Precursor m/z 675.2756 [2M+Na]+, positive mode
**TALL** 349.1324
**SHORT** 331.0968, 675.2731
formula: C19H19FN2O2
fragments: 349.1324 C19H19FN2NaO2+
instrument: Bruker timsTOF Pro 2
collision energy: 20 eV
ccs: 243.4
